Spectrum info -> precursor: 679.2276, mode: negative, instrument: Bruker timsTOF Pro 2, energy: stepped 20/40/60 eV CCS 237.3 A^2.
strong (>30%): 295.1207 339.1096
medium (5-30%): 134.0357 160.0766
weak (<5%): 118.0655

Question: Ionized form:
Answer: [2M-H]-
Question: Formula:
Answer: C17H16N4O4
Question: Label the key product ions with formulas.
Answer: 339.1096 C17H15N4O4-, 295.1207 C16H15N4O2-, 160.0766 C10H10NO-, 134.0357 C6H4N3O-
Question: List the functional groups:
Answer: carboxylic acid; amide; benzene ring; pyridine
Question: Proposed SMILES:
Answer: c1ccc2nn(CCC(=O)Nc3cccc(CC(=O)O)c3)c(=O)n2c1
Question: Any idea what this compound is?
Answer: 2-[3-(3-{3-oxo-2H,3H-[1,2,4]triazolo[4,3-a]pyridin-2-yl}propanamido)phenyl]acetic acid
